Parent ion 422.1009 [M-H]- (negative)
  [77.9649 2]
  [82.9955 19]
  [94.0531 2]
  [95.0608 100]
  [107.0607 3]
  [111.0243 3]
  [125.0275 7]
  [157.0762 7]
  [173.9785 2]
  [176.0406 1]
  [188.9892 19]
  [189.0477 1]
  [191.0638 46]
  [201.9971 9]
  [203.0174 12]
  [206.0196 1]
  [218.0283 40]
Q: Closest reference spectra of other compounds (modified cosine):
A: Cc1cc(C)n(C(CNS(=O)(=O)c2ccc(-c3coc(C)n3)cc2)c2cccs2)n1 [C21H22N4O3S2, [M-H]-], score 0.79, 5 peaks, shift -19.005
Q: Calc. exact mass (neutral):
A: 423.1087
Q: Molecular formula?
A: C19H22FN3O3S2
Q: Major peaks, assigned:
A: 95.0608 C5H7N2-; 82.9955 C4H3S-
Q: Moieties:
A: sulfonamide; benzene ring; thiophene; pyrazole; aryl fluoride
Q: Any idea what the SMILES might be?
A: CCOc1ccc(S(=O)(=O)NCC(c2ccsc2)n2nc(C)cc2C)cc1F
Q: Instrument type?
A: Orbitrap ID-X
Q: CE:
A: NCE 45%
